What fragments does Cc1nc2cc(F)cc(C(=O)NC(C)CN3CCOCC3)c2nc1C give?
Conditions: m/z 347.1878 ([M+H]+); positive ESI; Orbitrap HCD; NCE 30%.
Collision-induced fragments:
high (above 30% of base peak) | 260.1194
mid (5-30%) | 202.0775	128.1068
low (below 5%) | 347.1877
